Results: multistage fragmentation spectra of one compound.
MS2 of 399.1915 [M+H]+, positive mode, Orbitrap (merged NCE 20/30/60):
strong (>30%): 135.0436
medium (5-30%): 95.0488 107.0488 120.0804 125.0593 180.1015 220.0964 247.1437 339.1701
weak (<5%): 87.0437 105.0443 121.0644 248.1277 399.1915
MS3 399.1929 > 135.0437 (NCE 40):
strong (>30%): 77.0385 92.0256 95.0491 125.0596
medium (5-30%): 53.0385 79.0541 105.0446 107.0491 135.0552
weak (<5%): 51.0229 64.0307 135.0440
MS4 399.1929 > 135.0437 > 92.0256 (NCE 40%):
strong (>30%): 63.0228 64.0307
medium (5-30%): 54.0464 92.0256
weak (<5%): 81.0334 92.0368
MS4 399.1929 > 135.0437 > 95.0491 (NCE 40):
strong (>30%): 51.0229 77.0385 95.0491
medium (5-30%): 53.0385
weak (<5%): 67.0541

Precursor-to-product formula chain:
C22H27N2O5+ -(C14H20N2O3)-> C8H7O2+ -(C2H3O)-> C6H4O+
C22H27N2O5+ -(C14H20N2O3)-> C8H7O2+ -(C2O)-> C6H7O+
1. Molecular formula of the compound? C22H26N2O5
2. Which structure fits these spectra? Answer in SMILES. COC(=O)C(Cc1ccccc1)NC(=O)CCCNC(=O)c1cccc(OC)c1
